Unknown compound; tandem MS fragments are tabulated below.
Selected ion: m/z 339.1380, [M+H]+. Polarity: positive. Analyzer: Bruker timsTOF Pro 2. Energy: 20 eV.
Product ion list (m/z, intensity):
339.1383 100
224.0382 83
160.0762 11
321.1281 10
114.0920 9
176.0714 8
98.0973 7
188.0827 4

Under [M+H]+, neutral M equals 339.1380 - 1.0073 = 338.1307 Da.
Of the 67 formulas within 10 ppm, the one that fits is C16H22N2O4S (+2.1 ppm, RDBE 7).
Identify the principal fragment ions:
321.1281 C16H21N2O3S+, loss of water (H2O)
224.0382 C10H10NO3S+, loss of C6H13NO
160.0762 C10H10NO+, loss of C6H13NO3S
114.0920 C6H12NO+, loss of C10H11NO3S
98.0973 C6H12N+, loss of C10H11NO4S
Name: 1-(4-{[(3S,4S)-3-(hydroxymethyl)-4-methylpyrrolidin-1-yl]sulfonyl}phenyl)pyrrolidin-2-one; Formula: C16H22N2O4S; SMILES: CC1CN(S(=O)(=O)c2ccc(N3CCCC3=O)cc2)CC1CO
